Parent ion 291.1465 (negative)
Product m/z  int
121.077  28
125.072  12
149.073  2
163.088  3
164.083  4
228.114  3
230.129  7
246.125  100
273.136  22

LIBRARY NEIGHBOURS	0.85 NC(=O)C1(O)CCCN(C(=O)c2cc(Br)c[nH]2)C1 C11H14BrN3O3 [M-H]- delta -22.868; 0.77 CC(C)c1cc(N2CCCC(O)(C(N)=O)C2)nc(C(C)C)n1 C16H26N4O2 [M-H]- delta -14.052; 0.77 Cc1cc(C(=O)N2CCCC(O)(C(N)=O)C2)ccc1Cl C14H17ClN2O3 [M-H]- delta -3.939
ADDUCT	[M-H]-
NEUTRAL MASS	292.1535
CANDIDATE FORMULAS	C14H20N4O3 (+0.8 ppm), C11H21FN4O4 (-3.1 ppm), C9H21ClN8O (+3.7 ppm), C9H20F4N4O2 (+5.3 ppm), C13H24O7 (+5.4 ppm); 15 CHNOPSFCl formulas within 10 ppm
FORMULA	C14H20N4O3
FRAGMENTS	273.136 C14H17N4O2-; 246.125 C13H16N3O2-; 121.077 C7H9N2-
GROUPS	amide, alcohol, piperidine, pyrazole
SMILES	NC(=O)C1(O)CCCN(C(=O)c2[nH]nc3c2CCCC3)C1
INSTRUMENT	Bruker timsTOF Pro 2
COLLISION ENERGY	40 eV
CCS	180.8
